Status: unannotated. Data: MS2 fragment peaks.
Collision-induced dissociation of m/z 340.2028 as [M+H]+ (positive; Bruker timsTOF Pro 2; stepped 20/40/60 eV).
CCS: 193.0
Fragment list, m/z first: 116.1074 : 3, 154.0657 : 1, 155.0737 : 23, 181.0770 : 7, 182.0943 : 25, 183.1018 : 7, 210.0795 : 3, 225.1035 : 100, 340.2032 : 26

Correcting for [M+H]+, the parent compound comes out at 340.2028 - 1.0073 = 339.1955 Da.
29 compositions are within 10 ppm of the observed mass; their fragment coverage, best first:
C20H25N3O2 +2.5 ppm, 100%
C12H27ClFN7O +1.6 ppm, 80%
C13H22FN9O +7.0 ppm, 76%
C10H23F2N9O2 +3.7 ppm, 70%
C11H27FN7O2P +2.2 ppm, 69%
Fragments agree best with C20H25N3O2, which has 10 rings plus double bonds and a +2.5 ppm error.
Explaining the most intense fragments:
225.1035 C14H13N2O+, loss of C6H13NO
181.0770 C12H9N2+, loss of C8H17NO2
155.0737 C11H9N+, loss of C9H17N2O2
116.1074 C6H14NO+, loss of C14H12N2O
Bond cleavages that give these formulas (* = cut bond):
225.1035 *C(=O)NC(C)c1ccc(-c2ccncc2)cc1
181.0770 *NC(*)c1ccc(-c2ccncc2)cc1
155.0737 *c1ccc(-c2ccncc2)cc1
116.1074 *N(C)CC1(CO)CC1
Taken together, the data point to CC(NC(=O)N(C)CC1(CO)CC1)c1ccc(-c2ccncc2)cc1 (C20H25N3O2).
